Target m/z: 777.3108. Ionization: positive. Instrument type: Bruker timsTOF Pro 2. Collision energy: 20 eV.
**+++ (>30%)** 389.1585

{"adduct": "[2M+H]+", "neutral_mass": "388.1511", "formula": "C20H19F3N4O", "rdbe": "12"}
